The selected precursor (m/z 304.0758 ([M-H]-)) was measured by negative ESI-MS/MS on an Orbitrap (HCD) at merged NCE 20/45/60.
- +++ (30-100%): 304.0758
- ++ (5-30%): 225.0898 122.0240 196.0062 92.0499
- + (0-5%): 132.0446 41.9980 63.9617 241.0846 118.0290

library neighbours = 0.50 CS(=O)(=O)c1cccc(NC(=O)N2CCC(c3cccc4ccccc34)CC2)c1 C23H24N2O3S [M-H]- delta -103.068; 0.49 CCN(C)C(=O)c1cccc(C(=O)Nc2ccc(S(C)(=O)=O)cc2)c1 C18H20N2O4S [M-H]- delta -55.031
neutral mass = 305.0834
formula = C14H15N3O3S
precursor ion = C14H14N3O3S-
rdbe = 9
smiles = Cc1cc(C)nc(C(=O)Nc2ccc(S(C)(=O)=O)cc2)n1
